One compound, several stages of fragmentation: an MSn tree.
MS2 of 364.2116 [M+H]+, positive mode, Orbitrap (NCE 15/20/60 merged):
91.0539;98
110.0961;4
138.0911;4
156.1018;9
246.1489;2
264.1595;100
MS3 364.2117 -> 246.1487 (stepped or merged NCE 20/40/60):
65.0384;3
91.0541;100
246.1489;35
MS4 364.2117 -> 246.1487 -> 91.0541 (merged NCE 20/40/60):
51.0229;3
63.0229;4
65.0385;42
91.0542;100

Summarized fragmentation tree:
C20H30NO5+ -(C5H10O3)-> C15H20NO2+ -(C8H13NO2)-> C7H7+
Question: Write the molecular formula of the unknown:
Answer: C20H29NO5
Question: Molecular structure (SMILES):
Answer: CC(C(=O)OCc1ccccc1)C(O)C1CCCN1C(=O)OC(C)(C)C
